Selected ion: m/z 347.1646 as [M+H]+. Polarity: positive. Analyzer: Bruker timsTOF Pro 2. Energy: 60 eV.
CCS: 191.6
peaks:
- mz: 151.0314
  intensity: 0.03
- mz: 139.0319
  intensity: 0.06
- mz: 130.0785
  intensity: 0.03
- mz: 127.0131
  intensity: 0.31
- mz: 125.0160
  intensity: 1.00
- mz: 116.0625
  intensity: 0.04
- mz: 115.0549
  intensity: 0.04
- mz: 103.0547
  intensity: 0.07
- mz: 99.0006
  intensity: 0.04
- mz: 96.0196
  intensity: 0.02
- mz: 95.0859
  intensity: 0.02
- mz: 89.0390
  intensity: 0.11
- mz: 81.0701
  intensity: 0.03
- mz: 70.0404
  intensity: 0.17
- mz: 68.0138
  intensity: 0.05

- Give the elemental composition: C18H23ClN4O
- Connectivity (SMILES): c1cc(Cl)cc(C(NC(=O)c2cnnn2CC)C2CCCCC2)c1
